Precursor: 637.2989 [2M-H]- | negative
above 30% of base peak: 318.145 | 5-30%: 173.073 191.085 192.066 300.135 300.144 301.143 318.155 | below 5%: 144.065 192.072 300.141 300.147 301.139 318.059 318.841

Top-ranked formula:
C16H21N3O4
Report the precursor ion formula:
C32H41N6O8-
What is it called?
3-hydroxy-1-(2-oxo-1,2,5,6,7,8-hexahydroquinoline-3-carbonyl)piperidine-3-carboxamide
Deduced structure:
NC(=O)C1(O)CCCN(C(=O)c2cc3c([nH]c2=O)CCCC3)C1
Instrument:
Bruker timsTOF Pro 2
CE:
20/40/60 eV combined
Collision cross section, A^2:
240.5
